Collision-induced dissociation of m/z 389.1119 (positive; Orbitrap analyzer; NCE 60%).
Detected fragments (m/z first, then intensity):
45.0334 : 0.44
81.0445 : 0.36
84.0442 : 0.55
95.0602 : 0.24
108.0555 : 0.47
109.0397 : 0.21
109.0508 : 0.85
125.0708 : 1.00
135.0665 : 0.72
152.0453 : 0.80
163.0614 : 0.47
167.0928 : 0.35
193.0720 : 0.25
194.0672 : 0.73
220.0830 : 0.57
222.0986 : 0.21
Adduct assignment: [M+H]+. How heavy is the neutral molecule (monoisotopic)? 388.1051. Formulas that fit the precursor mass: C17H17ClN6O3 (-1.1 ppm), C12H17ClF4N6O2 (+2.2 ppm), C17H20Cl2F2N4 (+3.4 ppm), C18H17F5N2S (+3.5 ppm), C13H18F2N8S2 (-4.6 ppm); 87 CHNOPSFCl formulas within 5 ppm. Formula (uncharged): C17H17ClN6O3. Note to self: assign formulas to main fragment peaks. 45.0334 C2H5O+. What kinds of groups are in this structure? methoxy, benzene ring, imidazole, pyrimidine, aryl chloride. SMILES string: COCCn1c2c(=O)n(C)c(=O)n(C)c2n2c(-c3ccc(Cl)cc3)nnc12.
